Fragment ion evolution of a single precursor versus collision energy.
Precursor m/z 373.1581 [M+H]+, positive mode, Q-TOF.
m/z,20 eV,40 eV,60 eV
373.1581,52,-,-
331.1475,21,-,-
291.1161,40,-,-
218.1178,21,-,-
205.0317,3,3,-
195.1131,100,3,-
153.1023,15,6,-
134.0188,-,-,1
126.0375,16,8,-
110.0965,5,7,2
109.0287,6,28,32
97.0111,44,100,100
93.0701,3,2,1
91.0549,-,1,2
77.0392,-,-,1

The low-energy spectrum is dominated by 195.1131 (C10H15N2O2+), the high-energy spectrum by 97.0111 (C5H5S+).
Q: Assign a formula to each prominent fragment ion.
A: 331.1475 C18H23N2O2S+, 291.1161 C15H19N2O2S+, 218.1178 C13H16NO2+, 195.1131 C10H15N2O2+, 126.0375 C6H8NS+, 109.0287 C6H5O2+, 97.0111 C5H5S+
Q: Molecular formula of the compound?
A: C20H24N2O3S
Q: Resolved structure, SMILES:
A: CC(=O)N(Cc1ccsc1)C1CC12CCN(C(=O)c1occc1C)CC2
